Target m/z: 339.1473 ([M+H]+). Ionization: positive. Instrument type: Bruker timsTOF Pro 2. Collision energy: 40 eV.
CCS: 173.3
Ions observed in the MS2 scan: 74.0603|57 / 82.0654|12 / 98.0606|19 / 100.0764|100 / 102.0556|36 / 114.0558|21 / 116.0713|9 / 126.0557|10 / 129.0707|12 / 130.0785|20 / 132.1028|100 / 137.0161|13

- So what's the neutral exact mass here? 338.1397
- Formula: C17H23ClN2O3
- Functional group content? methoxy; urea; benzene ring; morpholine; aryl chloride
- Candidate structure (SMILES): COCC1CN(C(=O)NCC2(c3ccc(Cl)cc3)CC2)CCO1
